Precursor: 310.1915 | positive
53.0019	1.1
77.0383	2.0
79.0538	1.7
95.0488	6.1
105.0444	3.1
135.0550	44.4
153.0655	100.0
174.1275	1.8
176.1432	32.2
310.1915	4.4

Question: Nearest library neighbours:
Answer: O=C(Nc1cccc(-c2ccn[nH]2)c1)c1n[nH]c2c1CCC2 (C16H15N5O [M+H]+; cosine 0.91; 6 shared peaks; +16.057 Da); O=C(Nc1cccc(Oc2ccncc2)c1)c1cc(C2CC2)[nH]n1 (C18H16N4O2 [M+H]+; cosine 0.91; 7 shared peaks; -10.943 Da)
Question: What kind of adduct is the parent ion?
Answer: [M+H]+
Question: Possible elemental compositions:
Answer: C19H23N3O (+0.4 ppm), C9H21F2N9O (+1.7 ppm), C17H28NO2P (-5.0 ppm); 7 CHNOPSFCl formulas within 5 ppm
Question: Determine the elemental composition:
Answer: C19H23N3O
Question: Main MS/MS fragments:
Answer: 176.1432 C12H18N+; 135.0550 C7H7N2O+; 105.0444 C6H5N2+; 95.0488 C6H7O+
Question: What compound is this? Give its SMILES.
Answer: C1CN(C(=O)c2cc(C3CC3)[nH]n2)CCC1Cc1ccccc1
Question: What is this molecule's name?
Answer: 4-BENZYL-1-(3-CYCLOPROPYL-1H-PYRAZOLE-5-CARBONYL)PIPERIDINE
Question: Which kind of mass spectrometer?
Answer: Orbitrap ID-X
Question: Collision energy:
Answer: 45% (normalized)
